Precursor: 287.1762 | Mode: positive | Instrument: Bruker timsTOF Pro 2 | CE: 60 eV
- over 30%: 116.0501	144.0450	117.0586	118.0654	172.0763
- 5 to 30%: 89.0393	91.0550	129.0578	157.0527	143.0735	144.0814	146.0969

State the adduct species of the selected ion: [M+H]+
What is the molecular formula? C17H22N2O2
Please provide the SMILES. CCn1cc(C(=O)NC2(CO)CCCC2)c2ccccc21
